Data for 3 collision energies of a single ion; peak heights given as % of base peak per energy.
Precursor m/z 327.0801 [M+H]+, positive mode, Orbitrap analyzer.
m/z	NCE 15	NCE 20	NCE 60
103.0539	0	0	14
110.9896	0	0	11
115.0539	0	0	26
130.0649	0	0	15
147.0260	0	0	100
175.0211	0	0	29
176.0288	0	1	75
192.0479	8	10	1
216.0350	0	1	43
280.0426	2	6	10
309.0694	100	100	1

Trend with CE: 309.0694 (C17H13N2O2S+) dominant early, 147.0260 (C9H7S+) dominant late.
Formula	C17H14N2O3S
Smiles	OC(CNc1nc2ccccc2o1)c1ccc(-c2ccco2)s1
